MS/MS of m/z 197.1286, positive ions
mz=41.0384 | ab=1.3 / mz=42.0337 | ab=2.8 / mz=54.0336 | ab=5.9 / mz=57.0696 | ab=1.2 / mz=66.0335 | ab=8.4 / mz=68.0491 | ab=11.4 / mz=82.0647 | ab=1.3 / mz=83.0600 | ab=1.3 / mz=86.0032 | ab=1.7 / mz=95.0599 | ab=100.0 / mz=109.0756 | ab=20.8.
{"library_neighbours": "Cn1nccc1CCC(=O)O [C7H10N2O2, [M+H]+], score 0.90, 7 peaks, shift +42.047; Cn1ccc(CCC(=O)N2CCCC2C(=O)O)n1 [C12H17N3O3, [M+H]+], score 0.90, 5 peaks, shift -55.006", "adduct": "[M+H]+", "candidate_formulas": "C10H16N2O2 (+0.7 ppm)", "formula": "C10H16N2O2", "smiles": "CC(C)(C)Cc1cn[nH]c1CC(=O)O", "instrument": "Orbitrap ID-X", "collision_energy": "NCE 60"}
